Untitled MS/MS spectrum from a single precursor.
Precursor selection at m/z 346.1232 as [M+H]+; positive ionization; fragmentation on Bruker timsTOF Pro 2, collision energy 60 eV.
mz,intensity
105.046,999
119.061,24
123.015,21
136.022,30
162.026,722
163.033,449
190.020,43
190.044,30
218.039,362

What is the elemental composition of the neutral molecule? C17H19N3O3S. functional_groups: ester; amide; methoxy; pyridine; thiazole. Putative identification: methyl 2-{N-cyclopentyl-1-[2-(pyridin-4-yl)-1,3-thiazol-5-yl]formamido}acetate. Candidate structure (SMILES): COC(=O)CN(C(=O)c1cnc(-c2ccncc2)s1)C1CCCC1.
